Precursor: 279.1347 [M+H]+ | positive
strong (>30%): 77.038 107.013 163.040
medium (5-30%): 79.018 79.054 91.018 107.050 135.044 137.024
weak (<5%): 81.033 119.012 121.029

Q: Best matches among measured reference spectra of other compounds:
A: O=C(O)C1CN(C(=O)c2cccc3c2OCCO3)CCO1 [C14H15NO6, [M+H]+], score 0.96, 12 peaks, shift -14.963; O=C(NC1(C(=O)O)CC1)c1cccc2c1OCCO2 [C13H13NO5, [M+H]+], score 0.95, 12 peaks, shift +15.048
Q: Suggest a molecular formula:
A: C14H18N2O4
Q: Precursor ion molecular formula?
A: C14H19N2O4+
Q: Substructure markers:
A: 77.038 = phenyl
Q: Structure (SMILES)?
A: NCC1CN(C(=O)c2cccc3c2OCCO3)CCO1
Q: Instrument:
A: Bruker timsTOF Pro 2
Q: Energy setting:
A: 60 eV
Q: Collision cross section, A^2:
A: 161.0
